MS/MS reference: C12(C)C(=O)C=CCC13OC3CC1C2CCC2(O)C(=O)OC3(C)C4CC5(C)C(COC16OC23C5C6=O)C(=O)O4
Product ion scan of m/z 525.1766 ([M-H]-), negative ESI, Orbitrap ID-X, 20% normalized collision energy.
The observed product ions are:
71.013 9 C3H3O2-
89.024 8 C3H5O3-
107.049 8 C7H7O-
129.018 10
135.044 34 C8H7O2-
181.049 21
193.086 59
246.059 47
261.113 12 C15H17O4-
289.108 8 C16H17O5-
393.205 9 C25H29O4-
435.179 10 C26H27O6-
463.176 9 C27H27O7-
481.186 15 C27H29O8-
497.181 100 C27H29O9-
525.176 26 C28H29O10-
